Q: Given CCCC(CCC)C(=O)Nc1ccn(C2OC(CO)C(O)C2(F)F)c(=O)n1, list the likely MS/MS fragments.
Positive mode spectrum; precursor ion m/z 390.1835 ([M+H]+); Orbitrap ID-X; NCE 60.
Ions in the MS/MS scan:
41.0385	28	C3H5+
57.0697	751	C4H9+
95.0238	25	C4H3N2O+
112.0503	999	C4H6N3O+
